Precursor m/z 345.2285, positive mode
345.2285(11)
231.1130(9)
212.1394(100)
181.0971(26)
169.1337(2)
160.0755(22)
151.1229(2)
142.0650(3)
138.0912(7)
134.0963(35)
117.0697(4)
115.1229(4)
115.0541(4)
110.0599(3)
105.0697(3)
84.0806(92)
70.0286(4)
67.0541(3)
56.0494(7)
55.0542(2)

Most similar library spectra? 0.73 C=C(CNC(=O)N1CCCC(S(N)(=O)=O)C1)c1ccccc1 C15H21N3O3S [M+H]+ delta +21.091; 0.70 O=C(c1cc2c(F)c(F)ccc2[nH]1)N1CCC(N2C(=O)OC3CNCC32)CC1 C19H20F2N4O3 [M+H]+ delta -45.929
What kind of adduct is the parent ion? [M+H]+
Neutral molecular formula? C19H28N4O2
Identify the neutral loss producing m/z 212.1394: C9H11N
Molecular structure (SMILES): CNC1CCCN(C(=O)CCNC(=O)N2CCc3ccccc3C2)C1
Instrument: Orbitrap ID-X, MSn scans merged into one pseudo-MS2
Which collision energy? stepped or merged NCE 20/30/40/60
